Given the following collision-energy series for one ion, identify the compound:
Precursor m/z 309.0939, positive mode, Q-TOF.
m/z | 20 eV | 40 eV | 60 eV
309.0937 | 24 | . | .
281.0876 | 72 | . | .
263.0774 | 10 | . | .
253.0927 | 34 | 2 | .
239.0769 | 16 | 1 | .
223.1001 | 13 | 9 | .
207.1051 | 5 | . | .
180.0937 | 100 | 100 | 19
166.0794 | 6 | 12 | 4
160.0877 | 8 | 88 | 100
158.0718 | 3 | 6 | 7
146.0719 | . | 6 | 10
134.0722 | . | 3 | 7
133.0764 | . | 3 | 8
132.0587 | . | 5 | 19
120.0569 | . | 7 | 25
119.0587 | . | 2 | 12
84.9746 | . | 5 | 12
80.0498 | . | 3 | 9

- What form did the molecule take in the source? [M+H]+
- Fragment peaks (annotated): 223.1001 C10H12FN4O+, 180.0937 C9H11FN3+, 119.0587 C7H7N2+
- Give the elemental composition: C12H13FN6OS
- Predicted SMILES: O=C(NCC1CC(F)CN1c1cccnn1)c1cnns1
